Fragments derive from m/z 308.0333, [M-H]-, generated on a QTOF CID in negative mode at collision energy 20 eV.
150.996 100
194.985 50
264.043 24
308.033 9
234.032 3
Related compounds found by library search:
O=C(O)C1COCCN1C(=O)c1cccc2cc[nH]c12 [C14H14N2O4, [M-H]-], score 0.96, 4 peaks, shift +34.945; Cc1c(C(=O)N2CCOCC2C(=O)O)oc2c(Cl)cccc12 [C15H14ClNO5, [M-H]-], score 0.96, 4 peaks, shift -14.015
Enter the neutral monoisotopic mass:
309.0404
Which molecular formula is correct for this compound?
C14H12ClNO5
Peak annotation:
264.043 C13H11ClNO3-; 150.996 C8H4ClO-
Enter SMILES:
c1cc2oc(C(=O)N3CCOCC3C(=O)O)cc2cc1Cl
